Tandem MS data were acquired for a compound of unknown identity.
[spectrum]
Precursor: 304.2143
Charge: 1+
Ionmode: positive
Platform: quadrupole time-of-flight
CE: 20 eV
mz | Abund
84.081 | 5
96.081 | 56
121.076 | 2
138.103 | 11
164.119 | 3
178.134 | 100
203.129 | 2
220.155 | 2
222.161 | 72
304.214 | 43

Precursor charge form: [M+H]+
Determine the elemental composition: C16H25N5O
Assigned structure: C1CCN(Cc2noc(CC(C)C)n2)C1Cn1cc(C)cn1
